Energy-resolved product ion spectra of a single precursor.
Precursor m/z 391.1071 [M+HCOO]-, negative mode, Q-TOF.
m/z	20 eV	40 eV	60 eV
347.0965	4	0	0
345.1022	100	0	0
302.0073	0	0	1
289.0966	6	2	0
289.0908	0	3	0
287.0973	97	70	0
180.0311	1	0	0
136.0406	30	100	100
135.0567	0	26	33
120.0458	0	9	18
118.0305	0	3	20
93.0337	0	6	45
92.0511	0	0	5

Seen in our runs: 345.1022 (C18H18ClN2O3-) tops the low-energy scan, 136.0406 (C7H6NO2-) tops the high-energy scan.
- Main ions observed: 345.1022 C18H18ClN2O3-; 136.0406 C7H6NO2-; 120.0458 C7H6NO-; 118.0305 C7H4NO-; 93.0337 C6H5O-
- Chemical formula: C18H19ClN2O3
- SMILES: NC(=O)c1ccc(OCC(=O)NCCCc2ccc(Cl)cc2)cc1
- Name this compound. 4-({[3-(4-chlorophenyl)propyl]carbamoyl}methoxy)benzamide
